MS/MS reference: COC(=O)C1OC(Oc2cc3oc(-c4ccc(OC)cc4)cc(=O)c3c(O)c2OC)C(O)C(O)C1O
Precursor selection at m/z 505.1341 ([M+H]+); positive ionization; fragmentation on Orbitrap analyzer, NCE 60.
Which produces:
strong (>30%): 300.063 [C16H12O6+]
medium (5-30%): 315.086 [C17H15O6+]
weak (<5%): 186.016 168.005
